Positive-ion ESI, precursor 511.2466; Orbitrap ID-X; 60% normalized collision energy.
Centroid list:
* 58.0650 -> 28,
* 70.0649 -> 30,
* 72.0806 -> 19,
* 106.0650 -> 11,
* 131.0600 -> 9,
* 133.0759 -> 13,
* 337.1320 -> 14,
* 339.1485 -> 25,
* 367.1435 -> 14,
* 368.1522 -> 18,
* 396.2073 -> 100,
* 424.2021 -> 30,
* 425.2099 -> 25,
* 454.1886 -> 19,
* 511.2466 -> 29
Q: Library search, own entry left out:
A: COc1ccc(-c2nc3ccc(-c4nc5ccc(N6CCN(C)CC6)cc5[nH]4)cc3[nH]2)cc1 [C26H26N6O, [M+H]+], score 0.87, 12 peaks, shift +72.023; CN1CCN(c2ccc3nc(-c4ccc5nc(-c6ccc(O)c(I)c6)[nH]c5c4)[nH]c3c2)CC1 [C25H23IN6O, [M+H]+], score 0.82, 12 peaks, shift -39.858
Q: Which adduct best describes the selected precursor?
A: [M+H]+
Q: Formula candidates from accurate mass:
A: C26H37ClF2N4S (-0.4 ppm), C28H38Cl2F2N2 (+2.6 ppm), C29H30N6O3 (+2.7 ppm), C18H35F5N6O3S (-3.6 ppm); 147 CHNOPSFCl formulas within 5 ppm
Q: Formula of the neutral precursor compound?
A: C29H30N6O3
Q: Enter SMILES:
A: CN1CCN(c2ccc3nc(-c4ccc5nc(-c6cccc(OCCCC(=O)O)c6)[nH]c5c4)[nH]c3c2)CC1
